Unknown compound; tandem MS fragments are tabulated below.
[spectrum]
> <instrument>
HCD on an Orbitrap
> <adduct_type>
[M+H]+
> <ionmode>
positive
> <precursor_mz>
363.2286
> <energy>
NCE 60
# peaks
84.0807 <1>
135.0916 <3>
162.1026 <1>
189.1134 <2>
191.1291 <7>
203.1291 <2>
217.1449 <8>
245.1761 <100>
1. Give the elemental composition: C21H26N6
2. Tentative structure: c1ccc2c(c1)ncn2CC1CCCN1c1cc(N2CCCCC2)ncn1
3. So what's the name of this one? 1-({1-[6-(piperidin-1-yl)pyrimidin-4-yl]pyrrolidin-2-yl}methyl)-1H-1,3-benzodiazole
